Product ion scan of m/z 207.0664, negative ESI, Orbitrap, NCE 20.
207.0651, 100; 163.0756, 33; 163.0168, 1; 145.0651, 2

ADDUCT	[M-H]-
FORMULA	C11H12O4
SMILES	O=C(O)c1ccc2c(c1O)CCCC2O
NAME	1,5-dihydroxy-5,6,7,8-tetrahydronaphthalene-2-carboxylic acid
